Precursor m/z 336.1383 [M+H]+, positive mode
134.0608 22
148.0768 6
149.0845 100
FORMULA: C16H21N3O3S
PRECURSOR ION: C16H22N3O3S+
FRAGMENTS: 149.0845 C9H11NO+; 148.0768 C9H10NO+; 134.0608 C8H8NO+
SMILES: Cc1ccc2c(c1)OCCN2S(=O)(=O)c1cn(CC(C)C)cn1
NAME: 7-methyl-4-{[1-(2-methylpropyl)-1H-imidazol-4-yl]sulfonyl}-3,4-dihydro-2H-1,4-benzoxazine
INSTRUMENT: Bruker timsTOF Pro 2
COLLISION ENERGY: 40 eV
CCS: 174.6
